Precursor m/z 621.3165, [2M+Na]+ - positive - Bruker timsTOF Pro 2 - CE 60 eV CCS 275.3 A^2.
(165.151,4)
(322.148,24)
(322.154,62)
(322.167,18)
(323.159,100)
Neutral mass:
299.1634
What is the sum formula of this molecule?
C17H21N3O2
Which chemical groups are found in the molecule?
amide, methoxy, tertiary amine, benzene ring, pyridine, piperazine
Structure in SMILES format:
COCC(=O)N1CCN(Cc2cccc3cccnc23)CC1
Which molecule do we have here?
2-methoxy-1-{4-[(quinolin-8-yl)methyl]piperazin-1-yl}ethan-1-one
